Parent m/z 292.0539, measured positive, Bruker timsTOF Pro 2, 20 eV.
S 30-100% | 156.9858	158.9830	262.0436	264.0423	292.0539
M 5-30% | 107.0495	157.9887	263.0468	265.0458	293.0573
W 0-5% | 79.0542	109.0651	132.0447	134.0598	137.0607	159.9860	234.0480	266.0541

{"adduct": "[M+H-H2O]+", "formula": "C15H13ClFNO3", "groups": "amide; alcohol; methoxy; benzene ring; aryl fluoride; aryl chloride", "smiles": "COc1ccc(NC(=O)c2cccc(Cl)c2F)cc1CO"}
